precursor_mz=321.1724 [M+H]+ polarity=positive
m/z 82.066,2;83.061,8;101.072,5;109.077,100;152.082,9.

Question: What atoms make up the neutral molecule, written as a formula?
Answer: C16H21FN4O2
Question: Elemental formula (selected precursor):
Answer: C16H22FN4O2+
Question: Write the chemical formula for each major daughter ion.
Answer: 152.082 C7H10N3O+; 101.072 C4H9N2O+; 83.061 C4H7N2+
Question: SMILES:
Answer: CC(CNC(=O)NC(C)c1cnn(C)c1)Oc1cccc(F)c1
Question: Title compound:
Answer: 1-[2-(3-fluorophenoxy)propyl]-3-[1-(1-methyl-1H-pyrazol-4-yl)ethyl]urea
Question: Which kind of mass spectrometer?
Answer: Bruker timsTOF Pro 2
Question: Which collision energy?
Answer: 40 eV
Question: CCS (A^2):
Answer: 170.7
